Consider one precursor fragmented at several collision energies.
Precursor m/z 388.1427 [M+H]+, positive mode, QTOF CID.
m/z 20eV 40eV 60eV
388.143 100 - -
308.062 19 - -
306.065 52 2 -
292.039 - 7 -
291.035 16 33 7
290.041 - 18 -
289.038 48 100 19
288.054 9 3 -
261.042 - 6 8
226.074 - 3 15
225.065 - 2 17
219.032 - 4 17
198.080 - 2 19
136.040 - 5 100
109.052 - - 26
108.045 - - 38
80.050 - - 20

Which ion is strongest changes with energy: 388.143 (C20H23ClN3O3+) at the low end, 136.040 (C7H6NO2+) at the high end.
{"fragments": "306.065 C14H13ClN3O3+; 289.038 C14H10ClN2O3+; 225.065 C13H9N2O2+; 219.032 C11H8ClN2O+; 136.040 C7H6NO2+; 108.045 C6H6NO+; 80.050 C5H6N+", "formula": "C20H22ClN3O3", "smiles": "C1CCCC(NC(=O)c2cc(NC(=O)c3ccn(C)c(=O)c3)ccc2Cl)C1"}
